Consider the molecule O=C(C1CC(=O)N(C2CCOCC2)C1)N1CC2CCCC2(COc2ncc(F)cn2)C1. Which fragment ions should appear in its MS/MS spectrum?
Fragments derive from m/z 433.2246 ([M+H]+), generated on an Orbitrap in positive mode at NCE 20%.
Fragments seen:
(114.0910, 5) <C6H12NO+>
(124.1117, 5) <C8H14N+>
(235.1441, 4) <C13H19N2O2+>
(237.1596, 2) <C13H21N2O2+>
(319.2016, 14) <C18H27N2O3+>
(320.1404, 29) <C16H19FN3O3+>
(349.1668, 5) <C17H22FN4O3+>
(433.2242, 100) <C22H30FN4O4+>
